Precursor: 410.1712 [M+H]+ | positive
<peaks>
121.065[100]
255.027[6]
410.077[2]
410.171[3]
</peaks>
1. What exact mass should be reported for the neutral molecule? 409.1638
2. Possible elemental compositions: C22H23N3O5 (+0.4 ppm), C13H25F2N9S2 (-0.8 ppm), C16H28ClF4NO4 (-0.9 ppm), C17H32ClN3O2S2 (+3.6 ppm), C12H30ClFN5O5P (-4.4 ppm); 64 CHNOPSFCl formulas within 5 ppm
3. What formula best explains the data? C22H23N3O5
4. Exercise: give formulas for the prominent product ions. 121.065 C8H9O+
5. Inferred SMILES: COC(=O)c1ccc2c(=O)n(Cc3ccc(OC)cc3)c(N3CCOCC3)nc2c1
6. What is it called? METHYL 3-[(4-METHOXYPHENYL)METHYL]-2-(MORPHOLIN-4-YL)-4-OXO-3,4-DIHYDROQUINAZOLINE-7-CARBOXYLATE
7. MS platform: Orbitrap ID-X
8. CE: NCE 15/20/60 merged
